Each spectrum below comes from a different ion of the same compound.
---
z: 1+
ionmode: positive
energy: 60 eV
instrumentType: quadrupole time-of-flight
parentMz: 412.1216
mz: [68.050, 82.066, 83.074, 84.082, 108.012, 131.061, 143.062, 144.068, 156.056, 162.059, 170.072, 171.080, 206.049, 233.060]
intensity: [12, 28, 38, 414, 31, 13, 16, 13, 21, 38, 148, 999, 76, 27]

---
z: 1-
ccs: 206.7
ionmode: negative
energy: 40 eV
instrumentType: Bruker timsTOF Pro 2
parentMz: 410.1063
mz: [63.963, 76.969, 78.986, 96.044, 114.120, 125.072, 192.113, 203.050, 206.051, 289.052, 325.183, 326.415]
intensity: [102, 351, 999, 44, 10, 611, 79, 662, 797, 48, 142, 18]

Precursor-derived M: 411.1143 from 412.1216 as [M+H]+; 411.1136 from 410.1063 as [M-H]-.
Neutral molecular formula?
C17H22ClN5O3S
Note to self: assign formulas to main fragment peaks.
from the [M-H]- precursor, 125.072 C6H9N2O-; 96.044 C5H6NO-; 78.986 CH3O2S-; 76.969 CHO2S-; 63.963 O2S-
Structural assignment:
Cc1cc(C)n(-c2ccc(Cl)c(C(=O)NC3CCCN(S(C)(=O)=O)C3)n2)n1
Which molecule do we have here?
3-chloro-6-(3,5-dimethyl-1H-pyrazol-1-yl)-N-(1-methanesulfonylpiperidin-3-yl)pyridine-2-carboxamide
